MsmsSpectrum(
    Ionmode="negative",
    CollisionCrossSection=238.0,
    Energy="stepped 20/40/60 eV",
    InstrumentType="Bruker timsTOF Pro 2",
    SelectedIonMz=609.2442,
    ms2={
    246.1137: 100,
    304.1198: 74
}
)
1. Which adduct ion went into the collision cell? [2M-H]-
2. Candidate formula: C16H19NO5
3. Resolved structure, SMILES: O=C(O)COc1ccc(C(=O)N2CCOCC3(CC3)C2)cc1
4. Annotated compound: 2-(4-{5-oxa-8-azaspiro[2.6]nonane-8-carbonyl}phenoxy)acetic acid
